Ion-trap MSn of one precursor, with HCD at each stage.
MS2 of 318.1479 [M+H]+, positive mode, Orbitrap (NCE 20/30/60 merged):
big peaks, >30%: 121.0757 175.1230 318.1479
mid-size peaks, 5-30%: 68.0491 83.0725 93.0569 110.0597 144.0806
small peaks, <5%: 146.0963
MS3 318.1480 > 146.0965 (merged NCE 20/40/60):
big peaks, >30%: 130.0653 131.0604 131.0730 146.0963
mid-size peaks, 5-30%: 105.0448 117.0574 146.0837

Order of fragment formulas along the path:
C16H21ClN5+ -(C6H9ClN4)-> C10H12N+
formula	C16H20ClN5
smiles	C1CN(Cc2ccccn2)CCC1N(C)c1ncc(Cl)cn1
